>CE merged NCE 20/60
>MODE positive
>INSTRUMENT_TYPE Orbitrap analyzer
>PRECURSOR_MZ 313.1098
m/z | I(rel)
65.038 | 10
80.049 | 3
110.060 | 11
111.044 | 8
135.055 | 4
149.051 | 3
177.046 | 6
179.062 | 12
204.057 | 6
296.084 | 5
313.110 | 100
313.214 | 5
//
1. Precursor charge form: [M+H]+
2. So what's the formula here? C16H13FN4O2
3. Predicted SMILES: Oc1cccc(Nc2ncc(F)c(Nc3cccc(O)c3)n2)c1
